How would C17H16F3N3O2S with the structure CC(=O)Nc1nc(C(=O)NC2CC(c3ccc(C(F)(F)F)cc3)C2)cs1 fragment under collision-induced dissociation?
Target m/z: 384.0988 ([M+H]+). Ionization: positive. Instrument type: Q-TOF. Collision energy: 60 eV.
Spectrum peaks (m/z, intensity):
strong (>30%): 126.9961 159.0420 164.0437
medium (5-30%): 71.9912 99.0018 109.0451 115.0547 128.0620 129.0708 130.0783 159.0604 169.0069 177.0514 179.0672
weak (<5%): 133.0454 146.0529 151.0355 184.0479 199.0741
CCS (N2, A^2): 279.5
